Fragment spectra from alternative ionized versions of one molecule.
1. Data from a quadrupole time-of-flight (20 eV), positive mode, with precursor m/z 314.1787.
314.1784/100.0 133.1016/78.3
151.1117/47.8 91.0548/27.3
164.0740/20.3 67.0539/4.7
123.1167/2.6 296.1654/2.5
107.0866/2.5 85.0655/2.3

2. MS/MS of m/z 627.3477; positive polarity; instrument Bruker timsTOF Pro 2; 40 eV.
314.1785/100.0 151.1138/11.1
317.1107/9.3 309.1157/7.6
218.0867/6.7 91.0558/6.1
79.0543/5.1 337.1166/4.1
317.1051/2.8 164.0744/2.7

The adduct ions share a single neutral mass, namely 313.1714 from 314.1787 as [M+H]+; 313.1702 from 627.3477 as [2M+H]+.
{"formula": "C16H27NO3S", "fragments": "from the [2M+H]+ precursor, 314.1785 C16H28NO3S+, 91.0558 C7H7+, 79.0543 C6H7+", "smiles": "O=C(NCC1CCCCS1(=O)=O)C1CC1C1CCCCC1"}
